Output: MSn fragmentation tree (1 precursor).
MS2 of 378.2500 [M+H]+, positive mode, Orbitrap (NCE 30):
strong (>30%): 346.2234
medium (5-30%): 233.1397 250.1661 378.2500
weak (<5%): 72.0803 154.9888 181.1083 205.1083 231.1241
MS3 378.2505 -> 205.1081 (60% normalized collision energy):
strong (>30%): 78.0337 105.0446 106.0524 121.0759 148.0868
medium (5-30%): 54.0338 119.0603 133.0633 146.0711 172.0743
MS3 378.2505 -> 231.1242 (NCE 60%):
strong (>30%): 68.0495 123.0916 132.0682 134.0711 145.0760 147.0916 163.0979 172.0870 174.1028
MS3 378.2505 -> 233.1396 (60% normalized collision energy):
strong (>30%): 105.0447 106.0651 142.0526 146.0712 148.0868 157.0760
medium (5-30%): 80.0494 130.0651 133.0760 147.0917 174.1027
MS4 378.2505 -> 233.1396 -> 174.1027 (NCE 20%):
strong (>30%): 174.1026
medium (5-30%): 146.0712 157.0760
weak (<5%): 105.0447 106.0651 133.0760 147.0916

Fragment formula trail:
C19H32N5O3+ -(C9H19NO2)-> C10H13N4O+
C19H32N5O3+ -(C7H17NO2)-> C12H15N4O+
C19H32N5O3+ -(C7H15NO2)-> C12H17N4O+ -(C2H5NO)-> C10H12N3+
Formula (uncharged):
C19H31N5O3
Structure, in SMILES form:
CNC(=O)c1nc(C)c(C)c(N2CCC(NCC3(OC)CCOCC3)C2)n1
